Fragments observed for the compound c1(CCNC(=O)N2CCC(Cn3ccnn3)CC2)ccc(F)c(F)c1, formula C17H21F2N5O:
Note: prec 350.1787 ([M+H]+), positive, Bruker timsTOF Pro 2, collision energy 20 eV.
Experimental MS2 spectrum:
strong (>30%): 98.097 [C6H12N+] 165.103 [C9H13N2O+] 193.109 [C9H13N4O+] 281.146 [C15H19F2N2O+] 350.180 [C17H22F2N5O+]
medium (5-30%): 97.040 [C4H5N2O+] 139.123 [C8H15N2+] 167.130 [C8H15N4+] 322.173
weak (<5%): 96.081 [C6H10N+] 124.076 [C7H10NO+] 267.129
